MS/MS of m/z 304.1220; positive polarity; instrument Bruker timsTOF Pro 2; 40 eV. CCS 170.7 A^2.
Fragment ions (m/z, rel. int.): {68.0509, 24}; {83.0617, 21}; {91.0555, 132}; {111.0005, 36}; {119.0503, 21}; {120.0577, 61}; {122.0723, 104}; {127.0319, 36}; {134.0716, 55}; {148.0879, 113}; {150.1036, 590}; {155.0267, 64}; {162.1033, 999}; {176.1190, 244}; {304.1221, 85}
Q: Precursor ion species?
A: [M+H]+
Q: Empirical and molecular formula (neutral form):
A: C16H18ClN3O
Q: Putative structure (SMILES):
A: Clc1cccc(OCCn2nc(C3CC3)nc2C2CC2)c1
Q: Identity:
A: 1-[2-(3-chlorophenoxy)ethyl]-3,5-dicyclopropyl-1H-1,2,4-triazole
